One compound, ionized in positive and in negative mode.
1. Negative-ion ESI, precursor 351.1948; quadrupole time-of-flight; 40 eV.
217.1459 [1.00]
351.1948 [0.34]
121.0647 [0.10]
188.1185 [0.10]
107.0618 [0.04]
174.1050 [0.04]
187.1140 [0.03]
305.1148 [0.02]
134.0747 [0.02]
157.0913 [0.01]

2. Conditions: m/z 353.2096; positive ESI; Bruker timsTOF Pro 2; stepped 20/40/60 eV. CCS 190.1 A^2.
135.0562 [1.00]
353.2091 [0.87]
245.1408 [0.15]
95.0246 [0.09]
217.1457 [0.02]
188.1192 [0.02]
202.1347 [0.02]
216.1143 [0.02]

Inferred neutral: 352.2021 from 351.1948 as [M-H]-; 352.2023 from 353.2096 as [M+H]+
Q: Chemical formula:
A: C19H24N6O
Q: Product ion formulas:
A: from the [M-H]- precursor, 217.1459 C12H17N4-, 188.1185 C11H14N3-, 174.1050 C10H12N3-, 121.0647 C8H9O-, 107.0618 C6H7N2-
Q: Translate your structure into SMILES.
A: O=C(c1cnn(C2CC2)c1)N1CC(c2nc(C3CC3)n[nH]2)C(C2CC2)C1
